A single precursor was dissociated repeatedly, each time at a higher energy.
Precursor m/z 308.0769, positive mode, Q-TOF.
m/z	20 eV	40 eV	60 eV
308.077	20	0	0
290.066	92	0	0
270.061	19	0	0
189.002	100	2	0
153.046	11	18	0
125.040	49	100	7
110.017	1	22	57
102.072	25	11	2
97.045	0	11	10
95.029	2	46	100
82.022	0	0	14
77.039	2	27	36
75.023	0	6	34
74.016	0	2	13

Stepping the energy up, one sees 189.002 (C7H6FO3S+) lose its lead to 95.029 (C6H4F+).
ADDUCT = [M+H]+
FRAGMENTS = 290.066 C12H14F2NO3S+; 189.002 C7H6FO3S+; 153.046 C4H11NO3S+; 125.040 C7H6FO+; 110.017 C6H3FO+; 102.072 C5H9FN+; 95.029 C6H4F+; 77.039 C6H5+
FORMULA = C12H15F2NO4S
SMILES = COc1cc(S(=O)(=O)N2CC(F)CC2CO)ccc1F
